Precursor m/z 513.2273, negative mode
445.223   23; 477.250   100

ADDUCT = [M+Cl]-
NEUTRAL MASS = 478.2580
FORMULA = C27H34N4O4
PRECURSOR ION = C27H34ClN4O4-
SMILES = COC(=O)c1c(C)[nH]c(C(=O)N2CCC(CC(=O)NCCc3c[nH]c4ccc(C)cc34)CC2)c1C
INSTRUMENT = Orbitrap ID-X
COLLISION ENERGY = 30% (normalized)
